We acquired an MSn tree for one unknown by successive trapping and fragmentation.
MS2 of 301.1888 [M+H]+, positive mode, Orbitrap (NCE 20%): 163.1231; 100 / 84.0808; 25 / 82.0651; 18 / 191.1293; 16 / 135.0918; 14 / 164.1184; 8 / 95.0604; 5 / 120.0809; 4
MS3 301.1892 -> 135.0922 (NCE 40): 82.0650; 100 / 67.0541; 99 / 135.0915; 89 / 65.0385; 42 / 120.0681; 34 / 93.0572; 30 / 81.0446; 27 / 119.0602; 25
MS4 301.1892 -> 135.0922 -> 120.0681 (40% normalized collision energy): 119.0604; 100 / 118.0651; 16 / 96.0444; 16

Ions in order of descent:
C14H21N8+ -(C6H10N6)-> C8H11N2+ -(CH3)-> C7H8N2+
{"formula": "C14H20N8", "smiles": "c1c(C2CC2)nnn1C1CCN(Cc2nnnn2C2CC2)C1"}
